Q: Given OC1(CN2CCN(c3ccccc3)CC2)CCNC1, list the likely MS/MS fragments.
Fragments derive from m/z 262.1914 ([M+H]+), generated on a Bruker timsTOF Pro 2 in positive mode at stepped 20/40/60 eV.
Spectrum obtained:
mass=70.0663, height=9 [C4H8N+]
mass=77.0394, height=11 [C6H5+]
mass=84.0815, height=12 [C5H10N+]
mass=104.0501, height=17 [C7H6N+]
mass=132.0815, height=25 [C9H10N+]
mass=160.1001, height=12 [C10H12N2+]
mass=175.1235, height=56 [C11H15N2+]
mass=262.1921, height=100 [C15H24N3O+]
